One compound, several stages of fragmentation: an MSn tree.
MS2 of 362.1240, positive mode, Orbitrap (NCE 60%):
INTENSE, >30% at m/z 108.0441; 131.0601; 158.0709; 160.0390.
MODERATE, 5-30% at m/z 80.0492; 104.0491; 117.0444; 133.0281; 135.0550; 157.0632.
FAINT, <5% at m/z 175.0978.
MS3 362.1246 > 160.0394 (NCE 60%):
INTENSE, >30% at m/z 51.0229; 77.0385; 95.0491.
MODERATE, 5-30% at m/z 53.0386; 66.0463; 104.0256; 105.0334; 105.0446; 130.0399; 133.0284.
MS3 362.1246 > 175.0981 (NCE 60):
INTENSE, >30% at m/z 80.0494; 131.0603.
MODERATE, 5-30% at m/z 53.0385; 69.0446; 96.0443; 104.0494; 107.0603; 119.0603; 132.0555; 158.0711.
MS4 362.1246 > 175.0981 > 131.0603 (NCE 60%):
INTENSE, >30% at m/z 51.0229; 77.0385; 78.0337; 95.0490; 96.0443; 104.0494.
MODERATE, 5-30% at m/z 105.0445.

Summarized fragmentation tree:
C19H16N5O3+ -(C10H10N4O)-> C9H6NO2+
C19H16N5O3+ -(C10H5NO3)-> C9H11N4+ -(CH4N2)-> C8H7N2+
Question: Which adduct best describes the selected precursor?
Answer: [M+H]+
Question: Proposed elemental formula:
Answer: C19H15N5O3
Question: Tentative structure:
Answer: O=C(CN1C(=O)c2ccccc2C1=O)NCc1cccnc1-n1ccnc1
